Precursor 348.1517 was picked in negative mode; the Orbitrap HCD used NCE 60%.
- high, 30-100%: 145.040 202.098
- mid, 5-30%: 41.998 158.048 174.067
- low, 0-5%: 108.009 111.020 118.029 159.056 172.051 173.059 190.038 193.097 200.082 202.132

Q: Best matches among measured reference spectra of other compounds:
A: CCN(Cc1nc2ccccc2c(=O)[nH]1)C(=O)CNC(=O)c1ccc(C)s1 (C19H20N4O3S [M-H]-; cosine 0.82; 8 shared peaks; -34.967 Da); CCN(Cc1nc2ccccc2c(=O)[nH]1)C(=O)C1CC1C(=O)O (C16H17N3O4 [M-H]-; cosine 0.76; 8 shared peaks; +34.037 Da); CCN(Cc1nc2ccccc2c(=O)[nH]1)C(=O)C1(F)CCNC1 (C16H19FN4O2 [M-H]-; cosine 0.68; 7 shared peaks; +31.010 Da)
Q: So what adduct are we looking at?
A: [M-H]-
Q: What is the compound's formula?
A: C18H21F2N3O2
Q: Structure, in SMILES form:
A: CCN(Cc1nc2ccccc2c(=O)[nH]1)C(=O)C1CCC(F)(F)CC1
